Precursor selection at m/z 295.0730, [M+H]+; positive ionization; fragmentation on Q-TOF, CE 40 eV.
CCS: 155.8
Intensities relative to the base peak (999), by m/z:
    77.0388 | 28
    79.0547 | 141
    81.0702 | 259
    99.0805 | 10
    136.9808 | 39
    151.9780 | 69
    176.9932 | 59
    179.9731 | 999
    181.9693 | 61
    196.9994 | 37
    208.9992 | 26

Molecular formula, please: C11H13F3N2O2S
Identify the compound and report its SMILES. O=C(NCC1CCCCO1)c1ncsc1C(F)(F)F
